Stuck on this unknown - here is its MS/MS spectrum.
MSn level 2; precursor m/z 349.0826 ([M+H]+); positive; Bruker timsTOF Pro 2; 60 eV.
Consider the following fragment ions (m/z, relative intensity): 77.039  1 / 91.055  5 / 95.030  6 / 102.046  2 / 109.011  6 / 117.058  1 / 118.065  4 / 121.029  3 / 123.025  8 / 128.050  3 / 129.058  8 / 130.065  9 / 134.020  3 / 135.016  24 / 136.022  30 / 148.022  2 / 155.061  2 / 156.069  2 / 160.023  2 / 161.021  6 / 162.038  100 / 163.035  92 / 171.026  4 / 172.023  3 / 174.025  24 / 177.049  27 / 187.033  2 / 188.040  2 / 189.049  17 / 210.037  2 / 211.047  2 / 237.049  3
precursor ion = C17H15F2N2O2S+
fragments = 162.038 C9H8NS+, 130.065 C9H8N+, 118.065 C8H8N+, 95.030 C6H4F+, 91.055 C7H7+
formula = C17H14F2N2O2S
smiles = CC(NC(=O)c1ccccc1OC(F)F)c1ccc2ncsc2c1
